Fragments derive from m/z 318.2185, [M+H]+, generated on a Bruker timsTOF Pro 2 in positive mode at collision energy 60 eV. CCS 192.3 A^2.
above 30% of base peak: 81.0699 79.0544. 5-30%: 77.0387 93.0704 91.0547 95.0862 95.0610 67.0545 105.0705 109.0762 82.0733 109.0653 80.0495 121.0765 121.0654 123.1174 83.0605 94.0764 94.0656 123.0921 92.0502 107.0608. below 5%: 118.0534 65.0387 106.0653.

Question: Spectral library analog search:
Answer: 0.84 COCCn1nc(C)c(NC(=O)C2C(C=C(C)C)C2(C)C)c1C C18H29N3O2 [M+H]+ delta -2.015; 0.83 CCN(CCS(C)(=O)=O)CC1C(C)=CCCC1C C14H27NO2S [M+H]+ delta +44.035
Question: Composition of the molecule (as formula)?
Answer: C18H27N3O2
Question: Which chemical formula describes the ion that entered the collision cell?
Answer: C18H28N3O2+
Question: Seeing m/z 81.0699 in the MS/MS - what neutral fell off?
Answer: C12H19N3O2
Question: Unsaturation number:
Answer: 7
Question: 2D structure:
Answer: CC(C)=CC1C(C(=O)NC2CCOC2c2cnn(C)c2)C1(C)C
